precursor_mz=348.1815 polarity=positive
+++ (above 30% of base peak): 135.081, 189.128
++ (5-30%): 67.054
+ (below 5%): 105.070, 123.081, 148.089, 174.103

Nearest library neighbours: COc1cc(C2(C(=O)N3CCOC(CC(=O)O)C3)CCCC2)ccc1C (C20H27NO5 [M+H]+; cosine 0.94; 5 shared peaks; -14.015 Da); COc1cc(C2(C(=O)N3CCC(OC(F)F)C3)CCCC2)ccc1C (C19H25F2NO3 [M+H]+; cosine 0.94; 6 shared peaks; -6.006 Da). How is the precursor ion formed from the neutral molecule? [M+H]+. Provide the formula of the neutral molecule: C19H25NO5. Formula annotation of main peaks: 189.128 C13H17O+; 135.081 C9H11O+; 67.054 C5H7+. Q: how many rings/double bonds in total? 8. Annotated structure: COc1cc(C2(C(=O)N3CCOC(C(=O)O)C3)CCCC2)ccc1C. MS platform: Bruker timsTOF Pro 2. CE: 40 eV. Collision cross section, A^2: 179.3.
